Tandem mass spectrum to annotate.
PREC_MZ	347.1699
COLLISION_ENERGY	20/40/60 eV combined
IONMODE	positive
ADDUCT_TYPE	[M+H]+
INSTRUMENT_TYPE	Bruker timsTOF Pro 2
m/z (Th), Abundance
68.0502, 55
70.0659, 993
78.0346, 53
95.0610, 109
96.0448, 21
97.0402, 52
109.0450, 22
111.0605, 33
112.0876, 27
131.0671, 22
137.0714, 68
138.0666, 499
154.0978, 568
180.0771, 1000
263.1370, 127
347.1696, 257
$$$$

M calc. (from [M+H]+): 347.1699 - 1.0073 = 346.1626 Da
formula_candidates=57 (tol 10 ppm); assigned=C15H21F3N4O2; error=+2.8 ppm; rdbe=6
Formulas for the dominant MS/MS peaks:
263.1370 C12H18F3N2O+, loss of C3H4N2O
180.0771 C8H10N3O2+, loss of C7H12F3N
154.0978 C7H12N3O+, loss of C8H10F3NO
138.0666 C6H8N3O+, loss of C9H14F3NO
137.0714 C7H9N2O+, loss of C8H13F3N2O
70.0659 C4H8N+, loss of C11H14F3N3O2; pyrrolinium (proline/pyrrolidine immonium)
68.0502 C4H6N+, loss of C11H16F3N3O2
This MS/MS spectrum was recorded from Cc1nc(C2CCCN2C(=O)NC(C2CCCC2)C(F)(F)F)no1, which has the formula C15H21F3N4O2.
Because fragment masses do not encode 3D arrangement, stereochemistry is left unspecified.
